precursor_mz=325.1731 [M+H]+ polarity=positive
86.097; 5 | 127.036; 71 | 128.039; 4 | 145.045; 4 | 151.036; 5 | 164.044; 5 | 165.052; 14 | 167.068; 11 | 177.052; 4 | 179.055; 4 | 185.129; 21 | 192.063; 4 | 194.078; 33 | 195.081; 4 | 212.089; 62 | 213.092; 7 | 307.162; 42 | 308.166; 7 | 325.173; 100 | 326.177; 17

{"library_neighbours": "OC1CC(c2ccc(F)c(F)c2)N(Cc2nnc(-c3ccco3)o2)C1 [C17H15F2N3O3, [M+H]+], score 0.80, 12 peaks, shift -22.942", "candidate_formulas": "C20H24N2S (-0.6 ppm), C10H22F2N8S (+0.6 ppm), C17H22F2N2O2 (+2.7 ppm), C9H21FN8O4 (-3.6 ppm), C23H20N2 (+9.8 ppm); 32 CHNOPSFCl formulas within 10 ppm", "formula": "C17H22F2N2O2", "groups": "amide, alcohol, tertiary amine, benzene ring, pyrrolidine, aryl fluoride", "smiles": "O=C(CN1CC(O)CC1c1ccc(F)c(F)c1)NCC1CCC1", "instrument": "Bruker timsTOF Pro 2", "collision_energy": "20/40/60 eV combined", "ccs": "178.3"}
